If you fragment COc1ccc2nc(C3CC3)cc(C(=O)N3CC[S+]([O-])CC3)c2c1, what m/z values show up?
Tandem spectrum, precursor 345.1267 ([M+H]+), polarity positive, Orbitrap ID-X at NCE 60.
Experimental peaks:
<mz_array>77.006 171.105 183.105 194.097 198.092 199.099 212.107 213.115 214.123 224.094 224.108 225.103 226.123 239.118 253.134 267.150</mz_array>
<intensity_array>10 58 28 9 12 69 23 23 86 11 16 13 26 100 11 19</intensity_array>
